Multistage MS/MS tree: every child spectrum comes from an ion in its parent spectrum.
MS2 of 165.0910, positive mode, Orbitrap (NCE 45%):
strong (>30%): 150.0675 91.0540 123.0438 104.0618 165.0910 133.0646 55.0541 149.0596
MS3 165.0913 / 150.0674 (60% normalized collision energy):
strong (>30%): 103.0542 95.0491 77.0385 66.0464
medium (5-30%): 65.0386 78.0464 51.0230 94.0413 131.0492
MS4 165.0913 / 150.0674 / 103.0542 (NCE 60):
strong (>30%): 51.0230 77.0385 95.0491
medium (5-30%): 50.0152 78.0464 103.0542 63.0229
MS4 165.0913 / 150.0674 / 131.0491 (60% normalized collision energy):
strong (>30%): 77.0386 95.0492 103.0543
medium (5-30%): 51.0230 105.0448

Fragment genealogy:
C10H13O2+, minus CH3 gives C9H10O2+, minus CH3O2 gives C8H7+
C10H13O2+, minus CH3 gives C9H10O2+, minus H3O gives C9H7O+
1. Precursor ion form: [M+H]+
2. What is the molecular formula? C10H12O2
3. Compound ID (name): hinokitiol
4. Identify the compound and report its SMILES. CC(C)c1cccc(O)c(=O)c1
5. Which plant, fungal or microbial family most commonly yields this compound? Cupressaceae
